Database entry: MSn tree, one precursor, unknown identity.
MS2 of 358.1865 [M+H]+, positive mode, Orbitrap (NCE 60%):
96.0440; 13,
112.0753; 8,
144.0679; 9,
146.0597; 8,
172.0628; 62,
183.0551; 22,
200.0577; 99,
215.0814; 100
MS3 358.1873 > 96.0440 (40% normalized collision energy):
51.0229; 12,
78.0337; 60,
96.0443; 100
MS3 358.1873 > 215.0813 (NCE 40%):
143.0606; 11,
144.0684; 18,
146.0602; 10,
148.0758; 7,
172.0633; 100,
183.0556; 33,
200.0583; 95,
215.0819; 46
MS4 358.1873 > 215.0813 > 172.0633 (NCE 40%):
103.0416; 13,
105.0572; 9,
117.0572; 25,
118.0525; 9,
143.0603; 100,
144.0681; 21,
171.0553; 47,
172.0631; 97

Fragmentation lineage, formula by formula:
C18H24N5O3+ -(C13H18N4O2)-> C5H6NO+
C18H24N5O3+ -(C6H13N3O)-> C12H11N2O2+ -(C2H3O)-> C10H8N2O+
{"formula": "C18H23N5O3", "smiles": "COc1ccccc1-n1ncc(C(=O)N2CCN(CC(N)=O)CC2)c1C"}
